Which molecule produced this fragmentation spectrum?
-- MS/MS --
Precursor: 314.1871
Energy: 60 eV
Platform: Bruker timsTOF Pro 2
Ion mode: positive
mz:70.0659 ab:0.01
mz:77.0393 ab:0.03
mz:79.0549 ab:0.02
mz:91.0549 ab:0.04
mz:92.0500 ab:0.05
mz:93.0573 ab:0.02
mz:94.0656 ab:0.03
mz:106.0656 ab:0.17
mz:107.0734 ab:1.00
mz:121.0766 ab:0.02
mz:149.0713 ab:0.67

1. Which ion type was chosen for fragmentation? [M+H]+
2. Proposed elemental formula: C18H23N3O2
3. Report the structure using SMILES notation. CCc1ccc(C2CCCN2C(=O)NCc2ccc(C)nc2)o1
4. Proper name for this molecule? 2-(5-ethylfuran-2-yl)-N-[(6-methylpyridin-3-yl)methyl]pyrrolidine-1-carboxamide
